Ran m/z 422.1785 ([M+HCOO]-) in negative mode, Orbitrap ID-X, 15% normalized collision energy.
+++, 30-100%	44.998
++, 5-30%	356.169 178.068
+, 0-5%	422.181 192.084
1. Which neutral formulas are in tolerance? C21H25F2NO3 (+0.1 ppm), C19H27F4NS (+0.7 ppm), C11H23F4N7O3 (+1.2 ppm), C16H28F5NOS (-2.3 ppm), C16H26ClF2N5O (+2.4 ppm); 30 CHNOPSFCl formulas within 5 ppm
2. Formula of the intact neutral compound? C21H25F2NO3
3. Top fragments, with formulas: 178.068 C10H9FNO-
4. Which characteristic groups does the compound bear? amide; alcohol; benzene ring; aryl fluoride
5. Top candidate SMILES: CC(C)Oc1ccc(C(O)CNC(=O)CC(C)c2ccc(F)cc2F)cc1
